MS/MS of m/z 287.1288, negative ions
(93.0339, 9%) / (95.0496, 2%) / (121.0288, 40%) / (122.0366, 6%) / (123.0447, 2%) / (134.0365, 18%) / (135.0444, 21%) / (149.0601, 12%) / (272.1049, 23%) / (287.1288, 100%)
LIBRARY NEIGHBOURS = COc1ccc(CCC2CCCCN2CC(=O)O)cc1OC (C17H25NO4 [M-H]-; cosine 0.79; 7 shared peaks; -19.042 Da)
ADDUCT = [M-H]-
NEUTRAL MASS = 288.1362
FORMULA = C17H20O4
NAME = (R)-3-(3-(3,4-DIMETHOXYPHENYL)-1-HYDROXYPROPYL)PHENOL
SMILES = COc1ccc(CCC(O)c2cccc(O)c2)cc1OC
INSTRUMENT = Orbitrap ID-X
COLLISION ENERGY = merged NCE 20/45/60
